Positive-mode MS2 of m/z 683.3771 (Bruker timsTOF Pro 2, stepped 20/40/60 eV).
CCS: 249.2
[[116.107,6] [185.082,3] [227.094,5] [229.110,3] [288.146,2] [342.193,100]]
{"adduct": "[2M+H]+", "formula": "C18H23N5O2", "rdbe": "10", "name": "6-[3-(2-ethylmorpholin-4-yl)-3-oxopropyl]-5,7-dimethylpyrazolo[1,5-a]pyrimidine-3-carbonitrile", "smiles": "n1cc(C#N)c2nc(C)c(CCC(=O)N3CCOC(CC)C3)c(C)n12"}
